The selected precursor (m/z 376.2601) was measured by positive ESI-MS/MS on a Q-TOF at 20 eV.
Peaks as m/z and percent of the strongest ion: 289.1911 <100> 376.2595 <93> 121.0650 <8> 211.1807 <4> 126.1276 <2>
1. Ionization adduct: [M+H]+
2. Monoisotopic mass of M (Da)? 375.2522
3. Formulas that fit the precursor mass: C21H33N3O3 (+1.7 ppm), C19H30FN7 (-4.9 ppm), C19H32F3N3O (+8.2 ppm), C18H34F5NO (-8.6 ppm); 21 CHNOPSFCl formulas within 10 ppm
4. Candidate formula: C21H33N3O3
5. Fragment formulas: 289.1911 C17H25N2O2+, 211.1807 C12H23N2O+, 121.0650 C8H9O+
6. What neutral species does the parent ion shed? C4H9NO (morpholine) to 289.1911
7. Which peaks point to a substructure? 121.0650 = methoxybenzyl
8. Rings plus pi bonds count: 7
9. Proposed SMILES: C(CN1CCOCC1)C1CCN(CC(=O)NCc2ccc(OC)cc2)CC1
